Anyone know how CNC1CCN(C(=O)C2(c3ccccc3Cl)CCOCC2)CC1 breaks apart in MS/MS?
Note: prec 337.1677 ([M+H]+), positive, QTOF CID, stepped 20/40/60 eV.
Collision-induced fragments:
>30%: 125.016, 195.058, 337.169. 5-30%: 103.055, 115.055, 116.063, 129.071, 130.078, 139.032, 141.070, 142.079, 151.032, 165.047, 177.048. <5%: 137.017, 138.996.
CCS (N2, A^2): 173.5
